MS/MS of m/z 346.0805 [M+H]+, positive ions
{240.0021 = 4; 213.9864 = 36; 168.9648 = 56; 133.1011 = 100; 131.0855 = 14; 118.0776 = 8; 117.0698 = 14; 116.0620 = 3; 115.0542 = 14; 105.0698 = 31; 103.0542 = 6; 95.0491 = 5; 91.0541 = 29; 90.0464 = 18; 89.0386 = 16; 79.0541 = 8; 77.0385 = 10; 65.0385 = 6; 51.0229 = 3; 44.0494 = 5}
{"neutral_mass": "345.0728", "formula": "C18H20BrNO", "smiles": "Cc1ccc(C)c(C(C)NC(=O)Cc2ccc(Br)cc2)c1", "instrument": "Orbitrap ID-X, MSn scans merged into one pseudo-MS2", "collision_energy": "merged NCE 15/20/40/60"}
